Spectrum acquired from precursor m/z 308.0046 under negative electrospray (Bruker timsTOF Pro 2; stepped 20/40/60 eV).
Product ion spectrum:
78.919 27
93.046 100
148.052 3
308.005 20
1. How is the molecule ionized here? [M-H]-
2. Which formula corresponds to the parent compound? C12H12BrN3O2
3. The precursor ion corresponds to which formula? C12H11BrN3O2-
4. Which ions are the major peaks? 148.052 C7H6N3O-, 93.046 C5H5N2-, 78.919 Br-
5. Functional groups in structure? amide, furan, aryl bromide
6. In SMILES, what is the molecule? c1(C)cc(Br)oc1C(=O)NCCc1ccnnc1
7. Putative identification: 5-bromo-3-methyl-N-[2-(pyridazin-4-yl)ethyl]furan-2-carboxamide
